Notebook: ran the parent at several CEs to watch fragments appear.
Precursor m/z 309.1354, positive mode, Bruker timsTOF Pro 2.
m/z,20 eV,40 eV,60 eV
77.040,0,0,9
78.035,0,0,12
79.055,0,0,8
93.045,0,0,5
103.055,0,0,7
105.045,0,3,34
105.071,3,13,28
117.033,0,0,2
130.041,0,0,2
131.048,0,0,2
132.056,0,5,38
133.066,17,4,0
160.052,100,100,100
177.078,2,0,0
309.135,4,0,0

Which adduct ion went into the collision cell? [M+H]+. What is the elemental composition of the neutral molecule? C17H16N4O2. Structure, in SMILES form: Cc1ccn2ncc(C(=O)NCc3ccc4c(c3)COC4)c2n1.
